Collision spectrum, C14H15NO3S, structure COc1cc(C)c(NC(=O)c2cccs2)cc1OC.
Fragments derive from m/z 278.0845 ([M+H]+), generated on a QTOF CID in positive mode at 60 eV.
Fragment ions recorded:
# + (below 5%)
107.0495 [C7H7O+] 94.0650 93.0575
# ++ (5-30%)
122.0604 [C7H8NO+] 82.9951 [C4H3S+]
# +++ (above 30% of base peak)
110.9901 [C5H3OS+]
Ion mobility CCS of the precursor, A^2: 163.6
